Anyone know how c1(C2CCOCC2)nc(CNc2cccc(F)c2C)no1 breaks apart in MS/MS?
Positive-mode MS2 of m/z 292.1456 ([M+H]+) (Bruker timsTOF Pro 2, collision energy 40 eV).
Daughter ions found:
[[151.0671,100];[163.0670,89];[180.0938,76] "C9H11FN3+";[136.0559,61] "C8H7FN+";[165.0700,47];[85.0646,23] "C5H9O+";[178.0783,20] "C9H9FN3+";[67.0545,17] "C5H7+"]
